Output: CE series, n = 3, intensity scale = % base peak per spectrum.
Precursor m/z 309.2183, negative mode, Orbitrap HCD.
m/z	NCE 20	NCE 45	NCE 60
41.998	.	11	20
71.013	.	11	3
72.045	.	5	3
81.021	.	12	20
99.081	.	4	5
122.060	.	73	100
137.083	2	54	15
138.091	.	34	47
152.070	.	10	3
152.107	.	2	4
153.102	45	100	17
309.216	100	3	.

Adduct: [M-H]-. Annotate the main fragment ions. 153.102 C8H13N2O-, 138.091 C8H12NO-, 137.083 C8H11NO-, 122.060 C7H8NO-, 81.021 C4H3NO-, 41.998 CNO-. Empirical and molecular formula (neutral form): C17H30N2O3. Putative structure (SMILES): CCCCCC(O)CCC(=O)NNC1=CC(=O)CC(C)(C)C1.
